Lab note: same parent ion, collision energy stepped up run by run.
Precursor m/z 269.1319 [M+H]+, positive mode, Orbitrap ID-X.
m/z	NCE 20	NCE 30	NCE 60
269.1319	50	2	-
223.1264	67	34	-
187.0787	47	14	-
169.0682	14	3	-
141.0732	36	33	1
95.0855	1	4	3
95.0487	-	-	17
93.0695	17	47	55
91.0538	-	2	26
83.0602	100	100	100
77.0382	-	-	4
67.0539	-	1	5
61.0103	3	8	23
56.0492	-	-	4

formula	C13H20N2O2S
smiles	C1(C(=O)O)(n2cc(C)cn2)CCC(CSC)CC1
